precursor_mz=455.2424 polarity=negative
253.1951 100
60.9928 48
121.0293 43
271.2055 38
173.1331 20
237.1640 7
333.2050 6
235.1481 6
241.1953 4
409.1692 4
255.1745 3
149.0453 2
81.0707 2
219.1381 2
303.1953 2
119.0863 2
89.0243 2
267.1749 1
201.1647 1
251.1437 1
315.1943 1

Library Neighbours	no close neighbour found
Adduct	[M-H]-
Formula	C27H36O6
Precursor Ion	C27H35O6-
Np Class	Terpenoids > Diterpenoids > Labdane diterpenoids
Smiles	C=C1C(O)C(OC(=O)c2ccccc2)C2C(C)(C(=O)O)CCCC2(C)C1CCC(C)=CCO
Reported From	Scoparia dulcis
Instrument	Orbitrap ID-X
Collision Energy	NCE 20
